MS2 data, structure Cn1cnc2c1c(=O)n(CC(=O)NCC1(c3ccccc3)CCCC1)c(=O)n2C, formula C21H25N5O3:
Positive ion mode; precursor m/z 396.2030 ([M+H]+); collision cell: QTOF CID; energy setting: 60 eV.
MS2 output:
81.0455, 50 / 83.0248, 22 / 91.0549, 57 <C7H7+> / 108.0564, 112 / 110.0718, 22 / 121.0643, 71 <C8H9O+> / 122.0718, 136 / 124.0510, 29 / 132.0561, 41 / 136.0513, 179 / 138.0670, 95 / 149.0829, 73 <C7H9N4+> / 163.0621, 63 <C7H7N4O+> / 165.0781, 300 <C7H9N4O+> / 193.0726, 999 <C8H9N4O2+>
CCS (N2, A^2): 186.6
